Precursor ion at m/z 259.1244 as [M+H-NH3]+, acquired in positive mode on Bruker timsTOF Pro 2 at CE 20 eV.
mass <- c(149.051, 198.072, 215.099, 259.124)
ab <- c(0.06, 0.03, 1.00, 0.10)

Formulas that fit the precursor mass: C7H20ClF2N7 (0.0 ppm), C15H18FN3O (+1.0 ppm), C12H19F2N3O2 (-3.1 ppm), C8H15F2N9 (+6.6 ppm); 12 CHNOPSFCl formulas within 10 ppm
Molecular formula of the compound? C15H18FN3O
Identify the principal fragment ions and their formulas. 215.099 C13H12FN2+; 149.051 C8H6FN2+
Anyone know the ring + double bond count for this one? 8
Give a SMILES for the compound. N#Cc1c(F)cccc1N1CCCC(CC(N)=O)CC1
